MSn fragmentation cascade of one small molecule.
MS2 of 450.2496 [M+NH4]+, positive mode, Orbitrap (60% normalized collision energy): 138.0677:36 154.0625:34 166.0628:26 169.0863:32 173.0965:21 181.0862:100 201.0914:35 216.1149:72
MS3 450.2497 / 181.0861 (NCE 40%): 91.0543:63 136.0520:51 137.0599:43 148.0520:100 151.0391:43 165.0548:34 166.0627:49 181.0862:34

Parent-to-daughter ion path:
C24H36NO7+, minus C14H23NO4 gives C10H13O3+
{"formula": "C24H32O7", "name": "(2R,3R,4R,5R)-3,4-dimethyl-2,5-bis(3,4,5-trimethoxyphenyl)oxolane", "smiles": "C1(C)C(c2cc(OC)c(OC)c(OC)c2)OC(c2cc(OC)c(OC)c(OC)c2)C1C", "reported_from": "Virola surinamensis, Piper solmsianum, Beilschmiedia tsangii and 1 more"}
